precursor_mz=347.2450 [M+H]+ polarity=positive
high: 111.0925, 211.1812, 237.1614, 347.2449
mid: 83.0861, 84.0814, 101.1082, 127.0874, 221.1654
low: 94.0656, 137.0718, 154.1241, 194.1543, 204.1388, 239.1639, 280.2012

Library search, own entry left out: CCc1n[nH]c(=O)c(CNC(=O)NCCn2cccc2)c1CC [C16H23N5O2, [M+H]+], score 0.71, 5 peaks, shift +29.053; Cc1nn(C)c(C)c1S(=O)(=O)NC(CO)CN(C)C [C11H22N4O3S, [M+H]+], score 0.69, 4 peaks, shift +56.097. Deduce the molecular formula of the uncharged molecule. C19H30N4O2. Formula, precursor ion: C19H31N4O2+. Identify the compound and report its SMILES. c1cccn1CCNC(=O)NC1CCN(C(=O)C2CCCCC2)CC1. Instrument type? Bruker timsTOF Pro 2. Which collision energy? 20 eV. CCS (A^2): 184.9.
